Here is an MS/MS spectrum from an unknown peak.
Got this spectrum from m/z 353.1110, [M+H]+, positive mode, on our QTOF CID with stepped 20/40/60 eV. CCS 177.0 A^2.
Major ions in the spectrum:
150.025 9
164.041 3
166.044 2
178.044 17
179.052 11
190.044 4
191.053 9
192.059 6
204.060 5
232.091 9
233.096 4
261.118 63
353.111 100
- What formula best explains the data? C15H20N4O2S2
- Record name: 2-(1-{5-methylthieno[2,3-d]pyrimidin-4-yl}piperidin-4-yl)-1lambda6,2-thiazolidine-1,1-dione
- Connectivity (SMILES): Cc1csc2ncnc(N3CCC(N4CCCS4(=O)=O)CC3)c12
